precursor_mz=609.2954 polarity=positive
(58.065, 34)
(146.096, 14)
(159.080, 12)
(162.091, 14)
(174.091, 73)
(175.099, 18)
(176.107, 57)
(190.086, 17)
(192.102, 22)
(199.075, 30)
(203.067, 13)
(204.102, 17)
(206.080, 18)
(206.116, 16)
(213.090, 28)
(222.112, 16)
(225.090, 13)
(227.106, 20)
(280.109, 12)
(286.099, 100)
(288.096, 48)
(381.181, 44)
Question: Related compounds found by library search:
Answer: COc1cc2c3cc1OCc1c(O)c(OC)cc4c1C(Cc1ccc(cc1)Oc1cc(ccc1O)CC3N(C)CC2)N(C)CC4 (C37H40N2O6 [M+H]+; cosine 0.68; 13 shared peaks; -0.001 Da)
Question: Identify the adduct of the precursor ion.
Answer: [M+H]+
Question: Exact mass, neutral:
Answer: 608.2886
Question: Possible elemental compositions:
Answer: C32H46ClF5OS (+0.5 ppm), C37H40N2O6 (-0.8 ppm), C29H43F2N6O2PS (+1.2 ppm), C20H44N6O15 (+2.7 ppm), C27H49ClF4N2O2S2 (+3.5 ppm); 261 CHNOPSFCl formulas within 5 ppm
Question: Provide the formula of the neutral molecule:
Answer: C37H40N2O6
Question: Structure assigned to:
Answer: Berbamine
Question: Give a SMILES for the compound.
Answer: COc1cc2c3c(c1OC)Oc1cc4c(cc1OC)CCN(C)C4Cc1ccc(cc1)Oc1cc(ccc1O)CC3N(C)CC2
Question: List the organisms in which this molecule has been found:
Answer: Stephania cephalantha, Berberis vulgaris, among others
Question: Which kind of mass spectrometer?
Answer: Orbitrap ID-X
Question: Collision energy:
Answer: 45% (normalized)
